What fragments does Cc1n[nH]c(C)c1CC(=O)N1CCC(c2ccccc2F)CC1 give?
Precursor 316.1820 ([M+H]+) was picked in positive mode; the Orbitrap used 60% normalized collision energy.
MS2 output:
{42.034, 31}(C2H4N+) {68.050, 124}(C4H6N+) {69.034, 25}(C4H5O+) {69.057, 41}(C4H7N+) {84.081, 21}(C5H10N+) {98.097, 98}(C6H12N+) {109.045, 24}(C7H6F+) {109.076, 1000}(C6H9N2+) {135.061, 20}(C9H8F+) {137.072, 28}(C7H9N2O+) {180.119, 120}(C11H15FN+).
